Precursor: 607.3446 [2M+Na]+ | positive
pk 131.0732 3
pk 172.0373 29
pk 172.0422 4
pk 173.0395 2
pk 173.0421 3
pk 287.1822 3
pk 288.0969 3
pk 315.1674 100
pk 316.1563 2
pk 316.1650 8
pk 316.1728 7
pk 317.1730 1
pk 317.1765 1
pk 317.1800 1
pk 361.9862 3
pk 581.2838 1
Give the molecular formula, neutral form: C16H24N2O3
Molecular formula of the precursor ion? C32H48N4NaO6+
Which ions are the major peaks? 315.1674 C16H24N2NaO3+, 172.0373 C8H7NNaO2+
Please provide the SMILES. Cc1cc(C)c(C(=O)NC(C)CCC2CCCO2)c(=O)[nH]1
Instrument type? Bruker timsTOF Pro 2
Which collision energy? stepped 20/40/60 eV
